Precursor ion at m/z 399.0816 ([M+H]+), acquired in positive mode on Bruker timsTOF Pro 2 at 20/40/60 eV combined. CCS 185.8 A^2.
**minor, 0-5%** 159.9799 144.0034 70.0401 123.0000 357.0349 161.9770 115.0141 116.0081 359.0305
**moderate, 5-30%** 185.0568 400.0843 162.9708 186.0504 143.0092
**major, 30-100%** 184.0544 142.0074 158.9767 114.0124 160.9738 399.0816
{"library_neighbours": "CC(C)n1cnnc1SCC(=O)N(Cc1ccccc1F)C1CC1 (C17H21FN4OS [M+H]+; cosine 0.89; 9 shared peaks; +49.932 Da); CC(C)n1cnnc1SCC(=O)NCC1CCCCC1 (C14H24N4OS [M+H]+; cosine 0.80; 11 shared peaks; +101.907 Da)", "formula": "C17H20Cl2N4OS", "fragments": "184.0544 C7H10N3OS+; 158.9767 C7H5Cl2+; 142.0074 C4H4N3OS+", "smiles": "CC(C)n1cnnc1SCC(=O)N(Cc1ccc(Cl)c(Cl)c1)C1CC1"}
